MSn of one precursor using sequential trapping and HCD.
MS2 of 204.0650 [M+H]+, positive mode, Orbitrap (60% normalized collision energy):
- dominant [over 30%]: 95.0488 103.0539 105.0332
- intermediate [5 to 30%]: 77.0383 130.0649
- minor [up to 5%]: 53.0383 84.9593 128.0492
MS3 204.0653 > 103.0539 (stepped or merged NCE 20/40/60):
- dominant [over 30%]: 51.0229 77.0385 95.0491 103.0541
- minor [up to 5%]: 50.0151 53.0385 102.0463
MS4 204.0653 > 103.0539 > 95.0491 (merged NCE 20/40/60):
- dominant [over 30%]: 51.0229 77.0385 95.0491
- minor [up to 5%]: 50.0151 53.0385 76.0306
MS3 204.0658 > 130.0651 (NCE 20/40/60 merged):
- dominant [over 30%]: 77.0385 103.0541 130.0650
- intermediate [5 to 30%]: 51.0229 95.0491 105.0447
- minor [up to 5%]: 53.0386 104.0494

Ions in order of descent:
C11H10NO3+ -(C2H2O3)-> C9H8N+
Neutral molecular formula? C11H9NO3. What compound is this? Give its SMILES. c1ccccc1-c1oc(C)nc1C(=O)O.
